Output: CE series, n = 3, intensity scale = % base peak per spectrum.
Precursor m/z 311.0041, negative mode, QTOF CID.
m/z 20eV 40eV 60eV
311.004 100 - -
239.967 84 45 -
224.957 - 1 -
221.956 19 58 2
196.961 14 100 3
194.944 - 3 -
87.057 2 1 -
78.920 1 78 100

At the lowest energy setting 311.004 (C12H12BrN2O3-) is the base peak; at the highest, 78.920 (Br-) is.
By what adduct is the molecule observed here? [M-H]-. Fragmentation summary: 239.967 C9H7BrNO2-, 221.956 C9H5BrNO-, 196.961 C8H6BrO-, 78.920 Br-. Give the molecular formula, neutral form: C12H13BrN2O3. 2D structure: C1(C(=O)NCCC(N)=O)Cc2cc(Br)ccc2O1.
